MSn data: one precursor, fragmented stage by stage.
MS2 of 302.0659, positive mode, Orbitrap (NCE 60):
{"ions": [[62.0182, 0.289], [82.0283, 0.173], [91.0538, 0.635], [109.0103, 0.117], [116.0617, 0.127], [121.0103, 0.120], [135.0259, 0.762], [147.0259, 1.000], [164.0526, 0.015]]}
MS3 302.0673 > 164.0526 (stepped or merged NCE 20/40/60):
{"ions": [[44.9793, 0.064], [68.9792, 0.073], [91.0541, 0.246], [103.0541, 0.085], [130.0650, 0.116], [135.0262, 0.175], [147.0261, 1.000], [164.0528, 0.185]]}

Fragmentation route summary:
C16H16NOS2+ -(C7H6OS)-> C9H10NS+
adduct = [M+H]+
formula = C16H15NOS2
smiles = O=C1NCCC1(Sc1ccccc1)Sc1ccccc1
